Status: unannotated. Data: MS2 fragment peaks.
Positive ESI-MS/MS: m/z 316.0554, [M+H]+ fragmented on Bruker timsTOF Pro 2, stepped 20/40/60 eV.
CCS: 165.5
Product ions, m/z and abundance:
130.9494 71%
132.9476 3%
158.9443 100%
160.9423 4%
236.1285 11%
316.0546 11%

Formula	C13H18BrNO3
Groups	carboxylic acid; tertiary amine; piperidine; furan; aryl bromide
Smiles	CCC1(C(=O)O)CCN(Cc2ccc(Br)o2)CC1
